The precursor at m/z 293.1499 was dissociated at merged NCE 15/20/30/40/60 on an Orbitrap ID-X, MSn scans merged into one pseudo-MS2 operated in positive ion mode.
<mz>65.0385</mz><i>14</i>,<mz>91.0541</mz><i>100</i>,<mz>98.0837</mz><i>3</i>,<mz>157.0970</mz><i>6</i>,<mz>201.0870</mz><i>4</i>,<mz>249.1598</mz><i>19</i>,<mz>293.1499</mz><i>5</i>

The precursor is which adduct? [M+H]+
What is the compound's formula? C15H20N2O4
Substructure-indicative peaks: 91.0541 = benzyl/tropylium
Give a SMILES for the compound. C1CCN(CC(=O)O)CCN1C(=O)OCc1ccccc1
